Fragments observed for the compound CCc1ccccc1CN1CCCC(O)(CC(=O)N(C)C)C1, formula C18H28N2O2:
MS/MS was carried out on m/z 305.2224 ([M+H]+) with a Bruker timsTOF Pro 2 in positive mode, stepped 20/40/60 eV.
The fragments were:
- intense [over 30%]: 305.223 [C18H29N2O2+] / 119.086 [C9H11+] / 287.212 [C18H27N2O+]
- moderate [5 to 30%]: 91.055 [C7H7+] / 117.071 [C9H9+] / 214.160 [C15H20N+] / 103.055 [C8H7+] / 104.062 [C8H8+]
- faint [up to 5%]: 115.055 [C9H7+] / 77.039 [C6H5+] / 242.155 [C16H20NO+] / 96.081 [C6H10N+]
CCS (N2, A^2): 174.2
